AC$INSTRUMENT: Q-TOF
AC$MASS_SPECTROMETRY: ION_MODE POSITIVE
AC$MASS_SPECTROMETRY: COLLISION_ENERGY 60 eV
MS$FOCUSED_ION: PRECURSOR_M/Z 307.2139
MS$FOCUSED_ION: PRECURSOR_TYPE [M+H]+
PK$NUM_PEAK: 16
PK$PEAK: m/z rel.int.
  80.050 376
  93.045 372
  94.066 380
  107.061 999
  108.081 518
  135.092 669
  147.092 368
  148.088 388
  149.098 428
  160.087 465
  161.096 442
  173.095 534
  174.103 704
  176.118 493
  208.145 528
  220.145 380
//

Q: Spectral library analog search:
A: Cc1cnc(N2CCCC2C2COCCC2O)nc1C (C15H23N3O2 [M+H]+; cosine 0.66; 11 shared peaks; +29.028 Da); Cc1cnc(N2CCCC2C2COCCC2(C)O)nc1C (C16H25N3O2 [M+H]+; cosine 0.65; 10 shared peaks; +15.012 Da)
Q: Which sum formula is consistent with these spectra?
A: C16H26N4O2
Q: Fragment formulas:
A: 174.103 C10H12N3+, 135.092 C8H11N2+, 107.061 C6H7N2+
Q: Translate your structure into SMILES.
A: COCc1nc(C)cc(N2CC(=O)N(C(C)C)C(C)(C)C2)n1
